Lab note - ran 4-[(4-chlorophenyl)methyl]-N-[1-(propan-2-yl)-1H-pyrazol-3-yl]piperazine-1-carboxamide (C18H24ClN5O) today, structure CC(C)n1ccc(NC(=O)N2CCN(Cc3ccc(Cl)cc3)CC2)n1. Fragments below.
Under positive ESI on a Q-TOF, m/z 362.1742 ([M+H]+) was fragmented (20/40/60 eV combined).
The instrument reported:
82.040 7
85.076 3
89.039 2
110.036 100
125.016 46
152.083 83
211.100 56
CCS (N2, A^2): 198.1
